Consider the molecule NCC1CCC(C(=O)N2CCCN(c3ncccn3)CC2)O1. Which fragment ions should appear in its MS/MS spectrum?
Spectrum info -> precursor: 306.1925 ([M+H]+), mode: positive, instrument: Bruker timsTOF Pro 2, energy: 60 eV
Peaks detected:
big peaks | 108.056 [C5H6N3+], 122.072 [C6H8N3+], 134.072 [C7H8N3+]
mid-size peaks | 79.030 [C4H3N2+], 80.050 [C5H6N+], 81.046 [C4H5N2+], 83.050 [C5H7O+], 95.061 [C5H7N2+], 96.057 [C4H6N3+], 106.040 [C5H4N3+], 136.088 [C7H10N3+]
small peaks | 82.066 [C5H8N+], 112.075 [C6H10NO+], 120.056 [C6H6N3+], 148.087 [C8H10N3+], 162.103 [C9H12N3+]
